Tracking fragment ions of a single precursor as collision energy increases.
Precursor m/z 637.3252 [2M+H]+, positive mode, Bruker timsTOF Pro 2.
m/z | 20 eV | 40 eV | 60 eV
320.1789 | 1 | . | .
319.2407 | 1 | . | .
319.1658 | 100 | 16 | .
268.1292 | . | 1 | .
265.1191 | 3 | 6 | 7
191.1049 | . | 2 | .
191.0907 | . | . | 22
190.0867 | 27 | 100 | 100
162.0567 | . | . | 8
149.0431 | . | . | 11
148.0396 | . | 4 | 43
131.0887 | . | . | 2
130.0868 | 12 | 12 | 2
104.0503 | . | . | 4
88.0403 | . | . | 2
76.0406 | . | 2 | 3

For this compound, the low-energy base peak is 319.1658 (C17H23N2O4+) and the high-energy base peak is 190.0867 (C11H12NO2+).
Formula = C17H22N2O4
Smiles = CC(C)C(NC(=O)COCC1CC1)c1ccc2[nH]c(=O)oc2c1
